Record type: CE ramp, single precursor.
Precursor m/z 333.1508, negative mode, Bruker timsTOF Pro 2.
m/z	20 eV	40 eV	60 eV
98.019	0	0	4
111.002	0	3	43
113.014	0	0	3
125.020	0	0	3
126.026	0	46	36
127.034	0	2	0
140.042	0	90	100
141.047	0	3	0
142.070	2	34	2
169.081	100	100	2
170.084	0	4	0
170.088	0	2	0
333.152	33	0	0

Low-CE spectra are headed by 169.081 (C8H13N2S-); high-CE spectra are headed by 140.042 (C6H8N2S-).
{"adduct": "[M-H]-", "formula": "C15H22N6OS", "smiles": "O=C(NCc1nnc2n1CCC2)Nc1nc(CCC)c(CC)s1"}
